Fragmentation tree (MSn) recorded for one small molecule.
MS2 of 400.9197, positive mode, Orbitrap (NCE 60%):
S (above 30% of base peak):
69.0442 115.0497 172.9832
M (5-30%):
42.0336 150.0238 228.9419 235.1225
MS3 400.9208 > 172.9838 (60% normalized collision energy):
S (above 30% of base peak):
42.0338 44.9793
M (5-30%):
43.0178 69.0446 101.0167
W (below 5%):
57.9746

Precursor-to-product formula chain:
C12H10BrN4OS3+ -(C7H5BrN2S)-> C5H5N2OS2+
- What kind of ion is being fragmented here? [M+H]+
- Which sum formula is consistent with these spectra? C12H9BrN4OS3
- Propose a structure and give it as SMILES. Cc1nnc(SCC(=O)Nc2nc3ccc(Br)cc3s2)s1
